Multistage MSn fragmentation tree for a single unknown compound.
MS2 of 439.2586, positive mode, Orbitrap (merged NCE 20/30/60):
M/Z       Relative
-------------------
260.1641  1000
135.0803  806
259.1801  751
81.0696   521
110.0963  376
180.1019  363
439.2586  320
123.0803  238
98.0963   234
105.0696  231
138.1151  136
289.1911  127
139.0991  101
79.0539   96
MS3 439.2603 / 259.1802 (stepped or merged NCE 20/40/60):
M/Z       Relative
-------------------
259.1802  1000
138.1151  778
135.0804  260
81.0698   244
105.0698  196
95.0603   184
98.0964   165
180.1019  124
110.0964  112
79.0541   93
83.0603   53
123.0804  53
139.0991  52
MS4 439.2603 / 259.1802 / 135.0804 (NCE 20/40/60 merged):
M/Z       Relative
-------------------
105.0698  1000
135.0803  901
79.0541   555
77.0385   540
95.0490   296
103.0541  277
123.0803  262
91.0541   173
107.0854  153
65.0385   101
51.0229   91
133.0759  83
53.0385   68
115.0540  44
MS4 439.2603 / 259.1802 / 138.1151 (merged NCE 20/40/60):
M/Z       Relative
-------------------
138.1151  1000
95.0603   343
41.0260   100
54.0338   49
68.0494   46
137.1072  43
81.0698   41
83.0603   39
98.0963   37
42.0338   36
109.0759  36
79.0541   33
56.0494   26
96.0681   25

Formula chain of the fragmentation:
C26H35N2O4+, minus C10H12O3 gives C16H23N2O+, minus C7H12N2 gives C9H11O+
C26H35N2O4+, minus C10H12O3 gives C16H23N2O+, minus C8H9O gives C8H14N2+
Adduct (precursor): [M+H]+. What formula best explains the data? C26H34N2O4. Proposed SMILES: Cc1ccc(C)c(OCC(=O)NC2CCCCC2NC(=O)COc2cc(C)ccc2C)c1.
